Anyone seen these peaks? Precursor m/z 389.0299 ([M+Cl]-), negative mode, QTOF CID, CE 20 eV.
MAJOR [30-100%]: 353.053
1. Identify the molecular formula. C16H16ClFN2O2S
2. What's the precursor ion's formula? C16H16Cl2FN2O2S-
3. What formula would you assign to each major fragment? 353.053 C16H15ClFN2O2S-
4. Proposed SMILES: O=S(=O)(NC1CNCC1c1ccccc1)c1cc(F)cc(Cl)c1
